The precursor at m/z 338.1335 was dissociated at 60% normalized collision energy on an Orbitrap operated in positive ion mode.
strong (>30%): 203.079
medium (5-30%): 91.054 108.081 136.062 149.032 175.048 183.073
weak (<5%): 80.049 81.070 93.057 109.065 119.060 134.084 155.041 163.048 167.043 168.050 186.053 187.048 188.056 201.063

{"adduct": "[M+H]+", "neutral_mass": "337.1263", "precursor_ion": "C14H15F3N7+", "fragments": "203.079 C9H10F3N2+; 183.073 C9H9F2N2+; 175.048 C7H6F3N2+; 163.048 C6H6F3N2+; 149.032 C5H4F3N2+; 136.062 C5H6N5+", "diagnostic_ions": "136.062 = protonated adenine", "formula": "C14H14F3N7", "rdbe": "10", "groups": "aniline nitrogen; imidazole; pyrimidine; trifluoromethyl", "smiles": "FC(F)(F)c1nc(CNc2ncnc3nc[nH]c23)c2n1CCCC2"}
